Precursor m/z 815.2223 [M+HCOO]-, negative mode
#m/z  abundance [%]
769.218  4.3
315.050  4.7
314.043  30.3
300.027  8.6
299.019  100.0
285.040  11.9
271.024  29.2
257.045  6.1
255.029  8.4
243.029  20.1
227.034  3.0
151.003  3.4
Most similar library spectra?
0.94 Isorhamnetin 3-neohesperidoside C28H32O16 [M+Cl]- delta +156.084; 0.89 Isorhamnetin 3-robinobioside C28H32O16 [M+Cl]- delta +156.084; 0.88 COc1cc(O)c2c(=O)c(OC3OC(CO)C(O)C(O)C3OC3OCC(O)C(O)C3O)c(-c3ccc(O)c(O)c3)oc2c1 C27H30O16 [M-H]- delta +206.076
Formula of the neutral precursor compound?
C34H42O20
Parent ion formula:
C35H43O22-
The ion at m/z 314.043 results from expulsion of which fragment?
C19H33O15
Are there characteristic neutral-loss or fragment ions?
151.003 = flavonoid A-ring RDA ion (1,3A-)
Which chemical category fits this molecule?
Flavonoid glycosides
Natural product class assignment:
Shikimates and Phenylpropanoids > Flavonoids
In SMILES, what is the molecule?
COc1cc(-c2oc3cc(O)cc(O)c3c(=O)c2OC2OC(COC3OC(C)C(O)C(O)C3O)C(O)C(O)C2OC2OC(C)C(O)C(O)C2O)ccc1O
Compound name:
Typhaneoside
Known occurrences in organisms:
Calendula officinalis
Instrument:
Orbitrap ID-X
CE:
stepped or merged NCE 15/20/60
